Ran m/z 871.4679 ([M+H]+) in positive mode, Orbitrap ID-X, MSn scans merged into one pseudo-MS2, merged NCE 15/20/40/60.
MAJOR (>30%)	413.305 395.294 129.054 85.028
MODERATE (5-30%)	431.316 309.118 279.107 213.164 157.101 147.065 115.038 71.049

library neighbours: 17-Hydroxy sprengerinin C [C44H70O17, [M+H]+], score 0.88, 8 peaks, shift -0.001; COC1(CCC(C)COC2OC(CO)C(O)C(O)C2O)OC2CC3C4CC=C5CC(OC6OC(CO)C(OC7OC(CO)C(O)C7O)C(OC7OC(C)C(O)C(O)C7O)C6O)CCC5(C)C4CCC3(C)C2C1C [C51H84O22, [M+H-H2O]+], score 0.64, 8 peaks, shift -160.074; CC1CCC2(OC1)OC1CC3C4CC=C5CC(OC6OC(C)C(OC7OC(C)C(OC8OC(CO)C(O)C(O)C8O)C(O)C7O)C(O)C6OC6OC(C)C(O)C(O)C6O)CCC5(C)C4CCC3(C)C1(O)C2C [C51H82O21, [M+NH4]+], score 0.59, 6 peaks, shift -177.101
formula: C44H70O17
fragments: 413.305 C27H41O3+, 395.294 C27H39O2+, 147.065 C6H11O4+, 129.054 C6H9O3+, 85.028 C4H5O2+
np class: Terpenoids; Steroids
name: PolyphyllinH
smiles: CC1CCC2(OC1)OC1CC3C4CC=C5CC(OC6OC(CO)C(OC7OC(CO)C(O)C7O)C(O)C6OC6OC(C)C(O)C(O)C6O)CCC5(C)C4CCC3(C)C1(O)C2C
reported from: Paris polyphylla, Paris mairei
